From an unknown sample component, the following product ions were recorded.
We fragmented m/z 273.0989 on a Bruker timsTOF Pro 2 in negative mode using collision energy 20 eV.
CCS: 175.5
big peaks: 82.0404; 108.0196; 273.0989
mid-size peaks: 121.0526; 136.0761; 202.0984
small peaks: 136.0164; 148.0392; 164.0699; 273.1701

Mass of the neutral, [M-H]- basis: 273.0989 + 1.0073 = 274.1062 Da
A 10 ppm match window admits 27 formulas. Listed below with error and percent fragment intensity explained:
C13H14N4O3 -1.5 ppm, 100%
C8H15ClN8O +1.6 ppm, 95%
C10H15FN4O4 -5.7 ppm, 100%
C11H13F3N4O +7.4 ppm, 99%
C9H10N10O +8.3 ppm, 94%
Tie-break: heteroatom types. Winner C13H14N4O3 (-1.5 ppm, RDBE 9); runner-up C10H15FN4O4 needs more element kinds.
Explaining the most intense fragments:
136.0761 C8H10NO-, loss of C5H3N3O2
108.0196 C4H2N3O-, loss of C9H11NO2
82.0404 C3H4N3-, loss of C10H9NO3
Spectrum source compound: COc1ccc(C)cc1NC(=O)C(=O)Nc1cc[nH]n1, C13H14N4O3.
